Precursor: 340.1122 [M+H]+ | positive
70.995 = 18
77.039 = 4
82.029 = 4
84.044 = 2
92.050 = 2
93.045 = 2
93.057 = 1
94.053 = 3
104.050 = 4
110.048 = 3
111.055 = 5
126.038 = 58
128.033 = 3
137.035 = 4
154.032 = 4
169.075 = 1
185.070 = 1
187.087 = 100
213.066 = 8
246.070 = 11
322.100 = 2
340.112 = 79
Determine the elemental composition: C18H17N3O2S. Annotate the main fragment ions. 246.070 C12H12N3OS+; 187.087 C11H11N2O+; 126.038 C6H8NS+. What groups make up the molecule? amide, benzene ring, pyridine, thiazole. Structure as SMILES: CCc1nc(CC(=O)Nc2cnccc2Oc2ccccc2)cs1. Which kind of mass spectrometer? Bruker timsTOF Pro 2. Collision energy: 20/40/60 eV combined. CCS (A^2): 179.8.
